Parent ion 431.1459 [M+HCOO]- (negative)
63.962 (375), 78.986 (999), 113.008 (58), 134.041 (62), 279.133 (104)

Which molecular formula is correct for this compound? C18H24F2N2O3S. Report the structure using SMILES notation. CC1CS(=O)(=O)CC1NC(=O)N1CCC(Cc2c(F)cccc2F)CC1. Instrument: Bruker timsTOF Pro 2. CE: 60 eV. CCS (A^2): 203.5.
